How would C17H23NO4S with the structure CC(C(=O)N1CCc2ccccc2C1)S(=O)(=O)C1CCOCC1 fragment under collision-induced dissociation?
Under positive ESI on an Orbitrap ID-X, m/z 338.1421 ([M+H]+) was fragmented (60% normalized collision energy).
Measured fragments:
**S over 30%** 67.0539 [C5H7+] 105.0695 [C8H9+] 116.0618 [C9H8+] 117.0696 [C9H9+] 118.0648 [C8H8N+] 132.0805 [C9H10N+] 160.0754 [C10H10NO+] 174.0912 [C11H12NO+]
**M 5 to 30%** 43.0177 [C2H3O+] 57.0696 [C4H9+] 86.0597 [C4H8NO+] 145.1009
